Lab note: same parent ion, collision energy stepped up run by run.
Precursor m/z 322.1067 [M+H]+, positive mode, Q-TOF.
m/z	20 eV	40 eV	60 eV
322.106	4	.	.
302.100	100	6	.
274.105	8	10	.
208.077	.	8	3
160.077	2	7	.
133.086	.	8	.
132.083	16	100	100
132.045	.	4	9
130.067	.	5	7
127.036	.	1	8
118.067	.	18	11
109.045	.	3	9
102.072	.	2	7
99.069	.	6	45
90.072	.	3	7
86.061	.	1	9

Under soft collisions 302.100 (C14H15F3NO3+) leads; under hard collisions 132.083 (C6H11FNO+) leads.
Assign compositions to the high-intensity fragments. 302.100 C14H15F3NO3+; 132.083 C6H11FNO+; 118.067 C5H9FNO+; 99.069 C5H9NO+
Which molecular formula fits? C14H15F4NO3
Structure, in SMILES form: O=C(COc1ccccc1C(F)(F)F)N1CCOC(CF)C1
